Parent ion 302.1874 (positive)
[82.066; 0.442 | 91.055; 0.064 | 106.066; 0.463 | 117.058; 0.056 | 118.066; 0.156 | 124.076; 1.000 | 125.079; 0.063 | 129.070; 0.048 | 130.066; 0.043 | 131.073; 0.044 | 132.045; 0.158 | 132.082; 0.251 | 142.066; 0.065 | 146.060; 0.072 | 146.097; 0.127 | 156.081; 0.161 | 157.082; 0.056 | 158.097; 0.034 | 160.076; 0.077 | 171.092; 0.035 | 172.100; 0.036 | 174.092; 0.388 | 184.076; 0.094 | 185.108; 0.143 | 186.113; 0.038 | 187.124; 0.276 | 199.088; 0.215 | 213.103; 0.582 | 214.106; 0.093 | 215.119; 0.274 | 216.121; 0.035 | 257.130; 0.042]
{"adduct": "[M+H]+", "formula": "C17H23N3O2", "fragments": "213.103 C13H13N2O+, 124.076 C7H10NO+, 106.066 C7H8N+", "smiles": "CCNCc1ccccc1NC(=O)C(C)c1c(C)noc1C", "instrument": "Bruker timsTOF Pro 2", "collision_energy": "40 eV"}
